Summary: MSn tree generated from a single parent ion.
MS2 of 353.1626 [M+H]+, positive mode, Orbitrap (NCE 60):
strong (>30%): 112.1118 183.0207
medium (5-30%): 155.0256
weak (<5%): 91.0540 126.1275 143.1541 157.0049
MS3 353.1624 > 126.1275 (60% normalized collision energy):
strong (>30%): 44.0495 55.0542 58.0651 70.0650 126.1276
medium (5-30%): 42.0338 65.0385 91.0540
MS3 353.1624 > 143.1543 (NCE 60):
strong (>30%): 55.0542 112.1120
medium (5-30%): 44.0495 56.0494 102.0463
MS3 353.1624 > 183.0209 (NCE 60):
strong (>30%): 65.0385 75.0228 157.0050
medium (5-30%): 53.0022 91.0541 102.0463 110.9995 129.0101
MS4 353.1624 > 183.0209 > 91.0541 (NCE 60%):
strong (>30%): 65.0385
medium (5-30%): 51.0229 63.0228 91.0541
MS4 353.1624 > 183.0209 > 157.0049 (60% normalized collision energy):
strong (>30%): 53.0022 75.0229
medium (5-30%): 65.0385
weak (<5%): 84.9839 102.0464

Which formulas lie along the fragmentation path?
C18H26ClN2O3+ -(C10H10ClNO3)-> C8H16N+
C18H26ClN2O3+ -(C10H7ClO3)-> C8H19N2+
C18H26ClN2O3+ -(C9H18N2O)-> C9H8ClO2+ -(C2HClO2)-> C7H7+
C18H26ClN2O3+ -(C9H18N2O)-> C9H8ClO2+ -(C2H2)-> C7H6ClO2+
- Neutral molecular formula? C18H25ClN2O3
- Identify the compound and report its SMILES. CNCCC1CCN(C(=O)Cc2cc(Cl)c3c(c2)OCCO3)CC1
